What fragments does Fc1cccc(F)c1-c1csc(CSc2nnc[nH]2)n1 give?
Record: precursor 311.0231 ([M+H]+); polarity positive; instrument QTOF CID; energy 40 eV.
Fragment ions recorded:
strong (>30%): 170.0001
medium (5-30%): 241.9907 211.0266 210.0188
weak (<5%): 198.0194
